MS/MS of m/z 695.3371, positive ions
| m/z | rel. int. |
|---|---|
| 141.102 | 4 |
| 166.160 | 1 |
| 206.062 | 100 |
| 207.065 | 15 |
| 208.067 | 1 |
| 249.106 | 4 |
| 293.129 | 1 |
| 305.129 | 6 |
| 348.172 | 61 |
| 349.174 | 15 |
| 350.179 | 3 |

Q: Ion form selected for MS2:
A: [2M+H]+
Q: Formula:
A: C18H22FN3O3
Q: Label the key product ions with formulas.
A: 348.172 C18H23FN3O3+, 305.129 C16H18FN2O3+, 141.102 C7H13N2O+
Q: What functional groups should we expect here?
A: amide, lactam, tertiary amine, benzene ring, piperazine, morpholine, aryl fluoride
Q: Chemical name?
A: 1-(4-fluoro-3-{octahydropyrazino[2,1-c][1,4]oxazine-8-carbonyl}phenyl)pyrrolidin-2-one
Q: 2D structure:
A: O=C(c1cc(N2CCCC2=O)ccc1F)N1CCN2CCOCC2C1
Q: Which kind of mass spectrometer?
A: Bruker timsTOF Pro 2
Q: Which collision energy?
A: 60 eV
Q: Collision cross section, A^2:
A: 262.3
